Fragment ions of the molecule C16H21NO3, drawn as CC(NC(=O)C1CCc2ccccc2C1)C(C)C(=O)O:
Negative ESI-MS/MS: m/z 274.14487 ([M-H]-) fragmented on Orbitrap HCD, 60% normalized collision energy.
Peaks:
41.99806  100 CNO-
73.02895  10 C3H5O2-
116.07120  5 C5H10NO2-
129.07044  2 C10H9-
174.09177  18 C11H12NO-
